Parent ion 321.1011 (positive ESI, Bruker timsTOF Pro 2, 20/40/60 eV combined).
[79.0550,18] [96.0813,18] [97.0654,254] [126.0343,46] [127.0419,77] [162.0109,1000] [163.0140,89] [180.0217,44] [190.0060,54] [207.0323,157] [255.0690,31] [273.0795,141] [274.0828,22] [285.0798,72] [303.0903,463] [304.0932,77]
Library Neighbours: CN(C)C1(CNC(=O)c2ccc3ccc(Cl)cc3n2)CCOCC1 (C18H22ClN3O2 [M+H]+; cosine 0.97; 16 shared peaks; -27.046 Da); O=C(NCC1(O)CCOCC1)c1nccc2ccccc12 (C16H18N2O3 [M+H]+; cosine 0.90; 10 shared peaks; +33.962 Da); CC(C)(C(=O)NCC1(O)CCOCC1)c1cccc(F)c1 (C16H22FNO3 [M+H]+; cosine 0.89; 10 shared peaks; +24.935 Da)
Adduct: [M+H]+
Neutral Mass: 320.0928
Formula: C16H17ClN2O3
Rdbe: 9
Smiles: O=C(NCC1(O)CCOCC1)c1ccc2ccc(Cl)cc2n1
Name: 7-chloro-N-[(4-hydroxyoxan-4-yl)methyl]quinoline-2-carboxamide
